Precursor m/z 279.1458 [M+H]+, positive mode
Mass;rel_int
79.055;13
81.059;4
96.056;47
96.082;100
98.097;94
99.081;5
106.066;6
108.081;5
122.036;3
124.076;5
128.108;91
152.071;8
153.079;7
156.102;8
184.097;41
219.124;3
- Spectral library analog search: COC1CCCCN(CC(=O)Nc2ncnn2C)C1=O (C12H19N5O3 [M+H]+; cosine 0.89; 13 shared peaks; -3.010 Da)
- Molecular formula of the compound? C13H18N4O3
- Which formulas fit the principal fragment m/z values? 128.108 C7H14NO+; 98.097 C6H12N+; 96.082 C6H10N+
- Ring/double-bond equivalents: 7
- Which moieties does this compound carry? amide; lactam; methoxy; pyrimidine
- In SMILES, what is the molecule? COC1CCCCN(CC(=O)Nc2cncnc2)C1=O
- Instrument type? Bruker timsTOF Pro 2
- Energy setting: 40 eV
- Collision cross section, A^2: 169.1
